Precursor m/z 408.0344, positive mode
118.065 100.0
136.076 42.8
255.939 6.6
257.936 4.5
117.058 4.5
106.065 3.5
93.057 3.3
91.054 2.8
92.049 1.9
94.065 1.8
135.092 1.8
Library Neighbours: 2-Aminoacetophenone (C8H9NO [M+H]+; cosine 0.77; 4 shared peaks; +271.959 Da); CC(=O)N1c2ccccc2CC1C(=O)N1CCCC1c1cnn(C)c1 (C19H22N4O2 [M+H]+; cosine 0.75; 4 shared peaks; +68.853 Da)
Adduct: [M+H]+
Candidate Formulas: C21H8ClF2N3O2 (-0.5 ppm), C18H15Cl2N3O2S (+2.3 ppm), C12H15ClF4N3O2PS (+5.9 ppm), C8H14F5N3O6S2 (+6.6 ppm), C17H12ClFN3O4P (+8.2 ppm); 236 CHNOPSFCl formulas within 10 ppm
Formula: C18H15Cl2N3O2S
Smiles: O=C(NC(CO)Cc1ccccn1)c1csc(-c2ccc(Cl)c(Cl)c2)n1
Instrument: Bruker timsTOF Pro 2
Collision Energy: 40 eV
Ccs: 198.5
